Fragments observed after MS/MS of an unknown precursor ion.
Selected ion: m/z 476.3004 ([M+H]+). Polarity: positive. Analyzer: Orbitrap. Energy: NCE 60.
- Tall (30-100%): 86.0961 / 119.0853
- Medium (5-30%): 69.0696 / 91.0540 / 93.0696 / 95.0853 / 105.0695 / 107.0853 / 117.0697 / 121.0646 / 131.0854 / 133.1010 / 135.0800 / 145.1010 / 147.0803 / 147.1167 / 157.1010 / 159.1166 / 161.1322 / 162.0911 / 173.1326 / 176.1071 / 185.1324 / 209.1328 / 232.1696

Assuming [M+H]+, subtracting the adduct gives 476.3004 - 1.0073 = 475.2931 Da for the neutral.
Taking C27H41NO6 from the 38 candidates at 5 ppm (-0.6 ppm error, RDBE 8).
The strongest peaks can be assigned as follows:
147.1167 C11H15+, loss of C16H27NO6
135.0800 C9H11O+, loss of C18H31NO5
107.0853 C8H11+, loss of C19H31NO6
86.0961 C5H12N+, loss of C22H30O6
69.0696 C5H9+, loss of C22H33NO6; prenyl cation
Q: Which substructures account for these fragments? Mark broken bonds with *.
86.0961 *NC(*)CC(C)C
Compound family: Phenylpropanoids and polyketides / Macrolides and analogues
The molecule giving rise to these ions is CC1=CC2C=C(C)C(C)C3C(CC(C)C)NC(=O)C23OC(=O)CC2OC(C)(C)OC2C(O)CC1 (C27H41NO6).
